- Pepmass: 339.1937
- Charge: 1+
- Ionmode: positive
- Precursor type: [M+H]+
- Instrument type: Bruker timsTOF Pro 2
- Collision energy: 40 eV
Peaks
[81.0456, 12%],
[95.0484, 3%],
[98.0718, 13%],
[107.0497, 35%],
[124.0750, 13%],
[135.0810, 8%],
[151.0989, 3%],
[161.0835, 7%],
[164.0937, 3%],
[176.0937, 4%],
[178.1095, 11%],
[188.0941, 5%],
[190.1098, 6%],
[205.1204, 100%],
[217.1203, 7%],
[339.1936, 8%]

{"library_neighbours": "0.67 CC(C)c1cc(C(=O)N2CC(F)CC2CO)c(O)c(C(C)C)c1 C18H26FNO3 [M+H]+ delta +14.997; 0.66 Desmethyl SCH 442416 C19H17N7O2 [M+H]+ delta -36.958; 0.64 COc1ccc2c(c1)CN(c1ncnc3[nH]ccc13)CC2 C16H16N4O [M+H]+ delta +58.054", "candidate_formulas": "C18H22N6O (+2.7 ppm), C17H27ClN4O (-2.7 ppm), C14H30N2O5S (-3.3 ppm), C14H28ClFN4O2 (-6.1 ppm); 35 CHNOPSFCl formulas within 10 ppm", "formula": "C18H22N6O", "diagnostic_ions": "107.0497 = hydroxybenzyl", "smiles": "Cc1cc(N)n(-c2cc(N(C)C(C)Cc3ccc(O)cc3)ncn2)n1"}
